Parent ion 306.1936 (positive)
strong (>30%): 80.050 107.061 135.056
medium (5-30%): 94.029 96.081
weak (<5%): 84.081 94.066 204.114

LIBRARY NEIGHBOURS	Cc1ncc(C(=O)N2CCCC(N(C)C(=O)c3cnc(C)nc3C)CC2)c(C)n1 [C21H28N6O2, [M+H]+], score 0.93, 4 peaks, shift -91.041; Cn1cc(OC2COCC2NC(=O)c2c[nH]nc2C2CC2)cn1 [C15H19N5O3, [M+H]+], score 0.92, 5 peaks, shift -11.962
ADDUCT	[M+H]+
CANDIDATE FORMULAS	C15H23N5O2 (+3.8 ppm), C10H23F4N5O (+8.0 ppm), C10H21F2N9 (-8.1 ppm); 12 CHNOPSFCl formulas within 10 ppm
FORMULA	C15H23N5O2
SMILES	CNC(=O)CN1CCC(NC(=O)c2cnc(C)nc2C)CC1
INSTRUMENT	Bruker timsTOF Pro 2
COLLISION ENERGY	60 eV
